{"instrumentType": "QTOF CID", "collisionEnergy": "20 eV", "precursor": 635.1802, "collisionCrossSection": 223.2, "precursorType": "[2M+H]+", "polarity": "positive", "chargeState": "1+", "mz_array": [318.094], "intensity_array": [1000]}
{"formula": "C12H19N3O3S2", "precursor_ion": "C24H39N6O6S4+"}
